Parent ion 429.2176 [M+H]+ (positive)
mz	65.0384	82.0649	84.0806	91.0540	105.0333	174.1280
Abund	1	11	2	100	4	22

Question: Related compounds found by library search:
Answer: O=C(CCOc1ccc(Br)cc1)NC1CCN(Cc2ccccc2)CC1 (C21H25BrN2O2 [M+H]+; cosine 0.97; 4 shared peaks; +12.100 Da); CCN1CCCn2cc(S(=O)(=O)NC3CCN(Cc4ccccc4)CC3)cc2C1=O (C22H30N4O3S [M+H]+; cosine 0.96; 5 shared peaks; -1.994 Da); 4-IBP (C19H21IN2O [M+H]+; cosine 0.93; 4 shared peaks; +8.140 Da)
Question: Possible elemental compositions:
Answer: C12H29F5N8OS (-0.5 ppm), C12H32N10O3S2 (+0.7 ppm), C27H28N2O3 (+0.8 ppm), C26H33ClO3 (-3.5 ppm), C11H28F4N8O5 (-3.6 ppm); 60 CHNOPSFCl formulas within 5 ppm
Question: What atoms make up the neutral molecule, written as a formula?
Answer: C27H28N2O3
Question: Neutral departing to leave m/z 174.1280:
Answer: C15H13NO3
Question: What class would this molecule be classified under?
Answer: Benzenoids > Benzene and substituted derivatives > Benzophenones
Question: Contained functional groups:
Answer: amide, ketone, tertiary amine, benzene ring, piperidine
Question: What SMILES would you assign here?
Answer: O=C(COc1ccc(C(=O)c2ccccc2)cc1)NC1CCN(Cc2ccccc2)CC1
Question: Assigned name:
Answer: AdipoRon
Question: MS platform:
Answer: Orbitrap ID-X
Question: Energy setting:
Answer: 45% (normalized)
